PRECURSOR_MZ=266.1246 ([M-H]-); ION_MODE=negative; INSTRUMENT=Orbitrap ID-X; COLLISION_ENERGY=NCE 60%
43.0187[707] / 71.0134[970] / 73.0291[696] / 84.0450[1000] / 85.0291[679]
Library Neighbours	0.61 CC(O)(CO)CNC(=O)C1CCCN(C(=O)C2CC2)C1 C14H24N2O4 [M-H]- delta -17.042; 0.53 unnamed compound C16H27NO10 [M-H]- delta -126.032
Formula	C10H21NO7
Fragments	85.0291 C4H5O2-, 84.0450 C4H6NO-, 73.0291 C3H5O2-, 71.0134 C3H3O2-, 43.0187 C2H3O-
Smiles	OCC(CO)NC1CC(O)(CO)C(O)C(O)C1O
Name	voglibose
